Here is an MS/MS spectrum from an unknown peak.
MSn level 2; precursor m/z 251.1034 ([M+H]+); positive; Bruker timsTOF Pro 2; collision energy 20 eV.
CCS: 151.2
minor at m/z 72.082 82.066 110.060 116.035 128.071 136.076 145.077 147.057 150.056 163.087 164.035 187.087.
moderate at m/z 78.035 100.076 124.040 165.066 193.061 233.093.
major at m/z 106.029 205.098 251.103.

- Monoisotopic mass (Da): 250.0954
- Best-matching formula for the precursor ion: C12H15N2O4+
- Identify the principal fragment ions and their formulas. 205.098 C11H13N2O2+; 193.061 C9H9N2O3+; 106.029 C6H4NO+
- Which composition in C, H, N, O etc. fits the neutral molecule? C12H14N2O4
- Which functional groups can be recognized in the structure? carboxylic acid, amide, pyridine, morpholine
- Report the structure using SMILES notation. CC1CN(C(=O)c2ccccn2)CC(C(=O)O)O1
